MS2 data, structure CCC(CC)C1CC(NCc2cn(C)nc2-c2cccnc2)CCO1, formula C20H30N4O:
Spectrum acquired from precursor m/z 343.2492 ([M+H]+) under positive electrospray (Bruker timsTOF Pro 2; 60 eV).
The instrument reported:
- Tall, over 30%: 105.045 [C6H5N2+],131.061 [C8H7N2+],143.061 [C9H7N2+],145.077 [C9H9N2+],157.064,172.088 [C10H10N3+]
- Medium, 5 to 30%: 117.055,142.053 [C9H6N2+]
CCS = 184.5
